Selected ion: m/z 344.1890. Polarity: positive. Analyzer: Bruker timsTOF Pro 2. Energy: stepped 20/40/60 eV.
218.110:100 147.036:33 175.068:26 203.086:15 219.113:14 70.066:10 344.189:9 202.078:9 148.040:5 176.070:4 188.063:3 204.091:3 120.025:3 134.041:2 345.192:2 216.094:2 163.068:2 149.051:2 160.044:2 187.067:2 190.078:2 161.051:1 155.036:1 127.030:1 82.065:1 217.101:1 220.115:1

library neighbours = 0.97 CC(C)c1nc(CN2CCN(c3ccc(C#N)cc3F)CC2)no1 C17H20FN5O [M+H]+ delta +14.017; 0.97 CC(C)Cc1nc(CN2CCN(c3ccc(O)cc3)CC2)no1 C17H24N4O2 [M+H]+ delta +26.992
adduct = [M+H]+
formula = C18H22FN5O
fragments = 218.110 C12H13FN3+; 175.068 C10H8FN2+; 147.036 C8H4FN2+
groups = tertiary amine, aniline nitrogen, nitrile, benzene ring, piperazine, aryl fluoride
name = 3-fluoro-4-(4-{[5-(2-methylpropyl)-1,2,4-oxadiazol-3-yl]methyl}piperazin-1-yl)benzonitrile
smiles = C1CN(Cc2noc(CC(C)C)n2)CCN1c1ccc(C#N)cc1F
